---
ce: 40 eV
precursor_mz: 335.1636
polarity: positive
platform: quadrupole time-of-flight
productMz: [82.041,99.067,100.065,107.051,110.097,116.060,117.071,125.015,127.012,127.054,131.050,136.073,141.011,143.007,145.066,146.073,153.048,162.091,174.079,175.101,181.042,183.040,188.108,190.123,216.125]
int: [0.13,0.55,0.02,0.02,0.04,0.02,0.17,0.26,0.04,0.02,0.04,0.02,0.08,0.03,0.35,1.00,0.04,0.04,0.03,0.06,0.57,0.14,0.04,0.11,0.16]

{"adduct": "[M+H]+", "neutral_mass": "334.1560", "precursor_ion": "C17H24ClN4O+", "fragments": "181.042 C10H10ClO+, 145.066 C10H9O+, 99.067 C3H7N4+", "formula": "C17H23ClN4O", "smiles": "Clc1cccc2c1OCCCC2NCc1cn(C(C)(C)C)nn1", "name": "N-[(1-tert-butyl-1H-1,2,3-triazol-4-yl)methyl]-9-chloro-2,3,4,5-tetrahydro-1-benzoxepin-5-amine"}
